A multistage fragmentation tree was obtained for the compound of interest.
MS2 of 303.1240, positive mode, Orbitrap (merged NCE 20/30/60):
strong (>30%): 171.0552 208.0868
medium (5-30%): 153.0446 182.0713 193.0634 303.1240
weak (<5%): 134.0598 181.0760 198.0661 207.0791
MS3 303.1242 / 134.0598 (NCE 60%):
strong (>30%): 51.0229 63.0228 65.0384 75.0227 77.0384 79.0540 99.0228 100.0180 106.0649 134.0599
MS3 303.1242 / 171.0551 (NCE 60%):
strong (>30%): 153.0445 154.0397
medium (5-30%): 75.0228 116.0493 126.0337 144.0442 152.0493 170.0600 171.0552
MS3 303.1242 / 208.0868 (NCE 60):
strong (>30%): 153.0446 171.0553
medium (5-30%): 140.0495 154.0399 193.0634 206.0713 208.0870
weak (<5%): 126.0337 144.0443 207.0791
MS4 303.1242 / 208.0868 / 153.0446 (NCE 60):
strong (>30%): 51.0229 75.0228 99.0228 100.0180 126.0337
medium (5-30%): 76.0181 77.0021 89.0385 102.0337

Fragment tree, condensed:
C18H15N4O+, minus C10H7N3 gives C8H8NO+
C18H15N4O+, minus C5H5NO gives C13H10N3+, minus C3H5N gives C10H5N2+
{"adduct": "[M+H]+", "formula": "C18H14N4O", "smiles": "N#Cc1cc(N2CC(Oc3ccncc3)C2)nc2ccccc12"}
